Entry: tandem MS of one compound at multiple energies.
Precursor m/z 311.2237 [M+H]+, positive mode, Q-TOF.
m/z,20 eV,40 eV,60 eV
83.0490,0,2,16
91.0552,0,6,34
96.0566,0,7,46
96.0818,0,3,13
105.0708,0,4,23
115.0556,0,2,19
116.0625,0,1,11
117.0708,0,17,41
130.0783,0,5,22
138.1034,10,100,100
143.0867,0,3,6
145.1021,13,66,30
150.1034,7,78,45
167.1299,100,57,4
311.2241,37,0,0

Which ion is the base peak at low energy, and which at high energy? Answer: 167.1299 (C8H15N4+) and 138.1034 (C7H12N3+), respectively.
fragments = 167.1299 C8H15N4+; 150.1034 C8H12N3+; 145.1021 C11H13+; 138.1034 C7H12N3+; 130.0783 C10H10+; 117.0708 C9H9+; 116.0625 C9H8+; 115.0556 C9H7+
formula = C19H26N4
smiles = c1ccc2c(c1)CCCCC2NCc1nnc2n1CCCCC2
